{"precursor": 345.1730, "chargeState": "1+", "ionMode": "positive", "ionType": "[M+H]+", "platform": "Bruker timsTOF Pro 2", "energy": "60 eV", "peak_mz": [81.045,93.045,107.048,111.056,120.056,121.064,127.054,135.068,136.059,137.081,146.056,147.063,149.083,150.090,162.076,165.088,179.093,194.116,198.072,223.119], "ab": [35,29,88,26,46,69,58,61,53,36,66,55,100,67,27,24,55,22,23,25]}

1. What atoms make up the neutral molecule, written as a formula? C18H21FN4O2
2. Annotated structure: OC1CC(c2cccc(F)c2)N(c2ccnc(N3CCOCC3)n2)C1
3. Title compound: 5-(3-fluorophenyl)-1-[2-(morpholin-4-yl)pyrimidin-4-yl]pyrrolidin-3-ol
